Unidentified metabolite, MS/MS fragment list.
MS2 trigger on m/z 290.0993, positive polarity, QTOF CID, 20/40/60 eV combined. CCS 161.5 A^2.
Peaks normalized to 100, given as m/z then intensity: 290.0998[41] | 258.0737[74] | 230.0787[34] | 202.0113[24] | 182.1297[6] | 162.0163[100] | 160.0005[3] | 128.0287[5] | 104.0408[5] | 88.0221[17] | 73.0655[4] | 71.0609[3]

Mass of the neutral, [M+H]+ basis: 290.0993 - 1.0073 = 289.0920 Da
10 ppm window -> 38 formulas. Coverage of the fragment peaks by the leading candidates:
C11H19N3O2S2 +0.5 ppm, 100%
C9H21FNO4PS +2.5 ppm, 99%
C8H17F2N3O4S +4.3 ppm, 100%
C13H20ClNO2S +5.9 ppm, 99%
Equal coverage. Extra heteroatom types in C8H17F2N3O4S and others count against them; C11H19N3O2S2 stands (+0.5 ppm, RDBE 4).
The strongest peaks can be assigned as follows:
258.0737 C10H16N3OS2+, loss of methanol (CH4O)
230.0787 C9H16N3S2+, loss of C2H4O2
202.0113 C6H8N3OS2+, loss of C5H12O
162.0163 C4H8N3S2+, loss of C7H12O2
128.0287 C4H6N3S+, loss of C7H14O2S
Candidate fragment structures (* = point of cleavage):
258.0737 *C(=O)C(Sc1nnc(N(C)C)s1)C(C)(C)C
230.0787 *C(Sc1nnc(N(C)C)s1)C(C)(C)C
202.0113 *C(=O)C(*)Sc1nnc(N(C)C)s1
162.0163 *Sc1nnc(N(C)C)s1
Match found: C11H19N3O2S2 / COC(=O)C(Sc1nnc(N(C)C)s1)C(C)(C)C
